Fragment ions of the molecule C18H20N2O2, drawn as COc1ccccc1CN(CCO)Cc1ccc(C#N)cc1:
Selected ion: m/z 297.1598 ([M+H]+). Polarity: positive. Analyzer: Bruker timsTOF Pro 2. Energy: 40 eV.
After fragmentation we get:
* (65.039, 2)
* (91.055, 100)
* (93.070, 11)
* (121.066, 40)
